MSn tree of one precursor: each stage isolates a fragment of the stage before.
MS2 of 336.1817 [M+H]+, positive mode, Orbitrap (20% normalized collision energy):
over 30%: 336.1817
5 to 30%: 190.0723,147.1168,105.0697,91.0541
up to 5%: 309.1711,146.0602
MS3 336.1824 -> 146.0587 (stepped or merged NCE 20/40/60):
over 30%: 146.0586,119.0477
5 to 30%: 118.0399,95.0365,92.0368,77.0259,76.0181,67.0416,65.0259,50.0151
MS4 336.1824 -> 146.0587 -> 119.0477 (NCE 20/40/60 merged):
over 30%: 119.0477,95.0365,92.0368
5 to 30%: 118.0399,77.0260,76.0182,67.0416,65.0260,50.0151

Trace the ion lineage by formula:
C19H22N5O+ -(C12H16NO)-> C7H6N4+ -(CHN)-> C6H5N3+
Formula	C19H21N5O
Smiles	CC(C)(C)C(NC(=O)c1ccnc(-n2cncn2)c1)c1ccccc1
